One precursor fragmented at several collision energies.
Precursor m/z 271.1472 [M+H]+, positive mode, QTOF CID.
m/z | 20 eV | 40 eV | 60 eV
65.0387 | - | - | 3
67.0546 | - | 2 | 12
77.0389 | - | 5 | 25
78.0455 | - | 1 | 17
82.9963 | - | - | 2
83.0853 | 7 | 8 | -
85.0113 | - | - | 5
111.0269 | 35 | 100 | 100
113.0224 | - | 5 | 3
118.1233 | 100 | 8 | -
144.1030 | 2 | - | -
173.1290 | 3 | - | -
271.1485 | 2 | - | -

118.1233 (C6H16NO+) rules the low-energy spectrum, and 111.0269 (C6H7S+) rules the high-energy one.
Assigned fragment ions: 118.1233 C6H16NO+; 111.0269 C6H7S+; 67.0546 C5H7+
Provide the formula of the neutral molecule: C13H22N2O2S
Structure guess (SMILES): Cc1ccsc1CNC(=O)NC(CO)CC(C)C
